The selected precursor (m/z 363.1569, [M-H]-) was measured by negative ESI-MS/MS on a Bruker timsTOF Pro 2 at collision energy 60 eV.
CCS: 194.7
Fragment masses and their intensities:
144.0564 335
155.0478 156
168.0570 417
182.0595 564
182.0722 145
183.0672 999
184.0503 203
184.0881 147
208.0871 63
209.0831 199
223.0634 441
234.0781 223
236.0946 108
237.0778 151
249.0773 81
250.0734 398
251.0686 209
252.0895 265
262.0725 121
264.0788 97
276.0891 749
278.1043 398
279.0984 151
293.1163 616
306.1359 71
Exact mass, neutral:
364.1648
Q: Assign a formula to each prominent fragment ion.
293.1163 C15H13N6O-, 183.0672 C10H7N4-, 168.0570 C10H6N3-
What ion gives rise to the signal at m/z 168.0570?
C10H6N3-
What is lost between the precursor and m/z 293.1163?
C4H6O
Anyone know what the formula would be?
C19H20N6O2
RDBE:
13
Best-matching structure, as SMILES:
Cc1nnc(C23CCC2CCN3C(=O)Cc2ccc(-n3cnnc3)cc2)o1
